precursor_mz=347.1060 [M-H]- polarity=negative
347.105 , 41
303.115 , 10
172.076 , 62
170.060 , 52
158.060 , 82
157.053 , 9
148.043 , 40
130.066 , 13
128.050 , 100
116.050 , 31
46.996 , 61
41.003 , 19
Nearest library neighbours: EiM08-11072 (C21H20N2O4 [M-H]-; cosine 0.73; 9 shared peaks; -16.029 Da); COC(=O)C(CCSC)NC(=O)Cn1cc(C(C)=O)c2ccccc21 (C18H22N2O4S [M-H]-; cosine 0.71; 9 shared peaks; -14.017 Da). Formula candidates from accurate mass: C20H17ClN4 (-2.6 ppm), C21H12N6 (+2.7 ppm), C17H20N2O4S (-3.2 ppm), C15H19F3N2O2S (+3.9 ppm), C17H17F5O2 (-4.6 ppm); 44 CHNOPSFCl formulas within 5 ppm. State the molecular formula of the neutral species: C17H20N2O4S. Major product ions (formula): 172.076 C11H10NO-; 158.060 C10H8NO-; 128.050 C9H6N-. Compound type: Amino acids, peptides, and analogues. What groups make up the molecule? carboxylic acid; amide; ketone; thioether; benzene ring; indole. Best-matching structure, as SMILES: O=C(O)C(CCSC)NC(=O)Cn1cc(C(C)=O)c2ccccc21. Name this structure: EiM08-11071. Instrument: Orbitrap ID-X, MSn scans merged into one pseudo-MS2. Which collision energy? merged NCE 20/30/40/60.
